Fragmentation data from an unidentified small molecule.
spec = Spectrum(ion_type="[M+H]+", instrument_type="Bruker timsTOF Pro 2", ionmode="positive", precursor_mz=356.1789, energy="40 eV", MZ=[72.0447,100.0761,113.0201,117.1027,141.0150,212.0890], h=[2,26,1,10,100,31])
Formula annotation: C17H23F2N3O3
Assigned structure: CC(C)C(NC(=O)c1c(F)cccc1F)C(=O)NCCC(=O)N(C)C
